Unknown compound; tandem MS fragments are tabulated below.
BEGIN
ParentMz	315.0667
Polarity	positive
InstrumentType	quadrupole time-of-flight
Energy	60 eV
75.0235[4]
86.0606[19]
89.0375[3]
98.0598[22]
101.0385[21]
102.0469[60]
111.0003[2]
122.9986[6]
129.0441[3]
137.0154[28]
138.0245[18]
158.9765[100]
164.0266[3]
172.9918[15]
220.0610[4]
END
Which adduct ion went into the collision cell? [M+H]+. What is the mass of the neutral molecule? 314.0589. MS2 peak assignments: 158.9765 C7H5Cl2+; 137.0154 C8H6Cl+; 102.0469 C8H6+. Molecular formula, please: C14H16Cl2N2O2. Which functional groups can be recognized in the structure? amide, lactam, benzene ring, aryl chloride. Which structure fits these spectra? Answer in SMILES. O=C1CCN(C(=O)CCc2ccc(Cl)cc2Cl)CCN1.
